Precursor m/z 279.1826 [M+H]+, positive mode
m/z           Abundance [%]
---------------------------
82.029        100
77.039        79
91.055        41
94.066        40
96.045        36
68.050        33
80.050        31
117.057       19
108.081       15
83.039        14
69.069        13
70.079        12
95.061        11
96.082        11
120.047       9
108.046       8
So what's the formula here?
C14H22N4O2
Deduced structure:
CC(C)(O)Cc1cn(Cc2coc(C(C)(C)C)n2)nn1
Instrument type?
Bruker timsTOF Pro 2
Collision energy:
60 eV
Collision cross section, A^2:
171.3
